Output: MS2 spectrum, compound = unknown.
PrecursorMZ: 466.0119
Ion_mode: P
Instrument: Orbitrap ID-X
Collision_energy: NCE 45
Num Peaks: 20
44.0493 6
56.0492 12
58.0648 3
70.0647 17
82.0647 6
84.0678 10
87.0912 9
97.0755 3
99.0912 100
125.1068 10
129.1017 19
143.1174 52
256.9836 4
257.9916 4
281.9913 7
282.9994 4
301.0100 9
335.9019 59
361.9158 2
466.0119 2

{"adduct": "[M+H]+", "formula": "C19H21Br2N3O", "smiles": "OC(CN1CCNCC1)Cn1c2ccc(Br)cc2c2cc(Br)ccc21"}
